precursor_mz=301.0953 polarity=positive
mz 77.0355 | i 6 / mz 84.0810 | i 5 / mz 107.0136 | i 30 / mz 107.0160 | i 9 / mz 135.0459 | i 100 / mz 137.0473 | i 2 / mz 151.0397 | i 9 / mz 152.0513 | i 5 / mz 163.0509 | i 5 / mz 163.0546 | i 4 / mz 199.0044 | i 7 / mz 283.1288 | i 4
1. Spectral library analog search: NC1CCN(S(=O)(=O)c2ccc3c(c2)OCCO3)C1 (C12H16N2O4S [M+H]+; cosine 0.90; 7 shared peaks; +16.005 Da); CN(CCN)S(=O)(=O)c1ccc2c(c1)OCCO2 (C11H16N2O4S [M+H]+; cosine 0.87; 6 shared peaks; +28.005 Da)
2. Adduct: [M+K]+
3. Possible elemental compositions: C14H18N2O3 (+1.5 ppm), C12H20F2N2S (+2.3 ppm), C9H19ClN6O (+4.8 ppm), C14H18F4 (-8.9 ppm); 13 CHNOPSFCl formulas within 10 ppm
4. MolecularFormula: C14H18N2O3
5. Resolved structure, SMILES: CN(CC(N)=O)C(=O)c1cc2c(cc1O)CCCC2
6. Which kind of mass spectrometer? Bruker timsTOF Pro 2
7. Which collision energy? 40 eV
8. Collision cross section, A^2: 169.4
